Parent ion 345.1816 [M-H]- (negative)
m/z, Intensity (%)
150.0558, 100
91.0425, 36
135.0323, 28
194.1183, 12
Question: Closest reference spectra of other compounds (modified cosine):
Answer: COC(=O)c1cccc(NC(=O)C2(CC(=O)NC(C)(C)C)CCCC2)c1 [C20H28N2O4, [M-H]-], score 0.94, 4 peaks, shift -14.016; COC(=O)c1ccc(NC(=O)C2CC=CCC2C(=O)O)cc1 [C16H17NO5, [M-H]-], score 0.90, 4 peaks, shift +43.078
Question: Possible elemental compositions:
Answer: C17H28F2N2OS (-0.5 ppm), C19H26N2O4 (-1.1 ppm), C14H27ClN6O2 (+1.4 ppm), C17H31O5P (-5.9 ppm), C17H25F3N2O2 (+6.0 ppm); 38 CHNOPSFCl formulas within 10 ppm
Question: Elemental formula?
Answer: C19H26N2O4
Question: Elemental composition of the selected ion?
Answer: C19H25N2O4-
Question: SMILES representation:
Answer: COC(=O)c1cccc(NC(=O)C2(CC(=O)NC(C)C)CCCC2)c1
Question: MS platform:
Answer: Bruker timsTOF Pro 2
Question: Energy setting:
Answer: stepped 20/40/60 eV
Question: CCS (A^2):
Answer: 197.4
